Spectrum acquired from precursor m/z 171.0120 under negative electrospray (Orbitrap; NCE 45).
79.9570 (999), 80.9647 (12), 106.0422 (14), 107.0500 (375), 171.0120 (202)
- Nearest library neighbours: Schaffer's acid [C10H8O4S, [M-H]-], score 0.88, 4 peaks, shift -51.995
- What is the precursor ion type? [M-H]-
- Possible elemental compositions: C5H10F2S2 (+0.5 ppm), C7H8O3S (-0.8 ppm), C5H2F2N4O (-2.3 ppm)
- Neutral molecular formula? C7H8O3S
- What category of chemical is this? Benzenesulfonic acids and derivatives
- Propose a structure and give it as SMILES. Cc1ccc(S(=O)(=O)O)cc1
- Library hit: P-toluenesulfonic acid
